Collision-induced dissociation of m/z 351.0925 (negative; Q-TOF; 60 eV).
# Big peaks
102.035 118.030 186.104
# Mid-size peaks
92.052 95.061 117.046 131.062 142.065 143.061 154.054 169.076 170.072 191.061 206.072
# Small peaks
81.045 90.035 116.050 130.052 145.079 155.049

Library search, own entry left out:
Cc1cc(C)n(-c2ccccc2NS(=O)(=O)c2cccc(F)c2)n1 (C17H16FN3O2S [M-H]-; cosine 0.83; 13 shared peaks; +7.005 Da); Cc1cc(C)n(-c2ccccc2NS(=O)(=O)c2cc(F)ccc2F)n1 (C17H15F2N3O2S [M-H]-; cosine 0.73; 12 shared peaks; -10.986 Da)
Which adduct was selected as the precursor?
[M-H]-
Candidate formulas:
C16H10F2N8 (+0.4 ppm), C18H16N4O2S (+1.1 ppm), C16H15F3N4S (+8.0 ppm), C10H23ClFN2O6P (+8.9 ppm); 111 CHNOPSFCl formulas within 10 ppm
Formula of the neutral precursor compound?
C18H16N4O2S
Assign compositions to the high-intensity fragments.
186.104 C11H12N3-; 170.072 C10H8N3-; 154.054 C10H6N2-; 102.035 C7H4N-; 95.061 C5H7N2-; 92.052 C6H6N-; 90.035 C6H4N-
Unsaturation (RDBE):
13
Which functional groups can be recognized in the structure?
aniline nitrogen; nitrile; sulfonamide; benzene ring; pyrazole
Name:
3-cyano-N-[2-(3,5-dimethyl-1H-pyrazol-1-yl)phenyl]benzene-1-sulfonamide
Which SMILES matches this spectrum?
Cc1cc(C)n(-c2ccccc2NS(=O)(=O)c2cccc(C#N)c2)n1
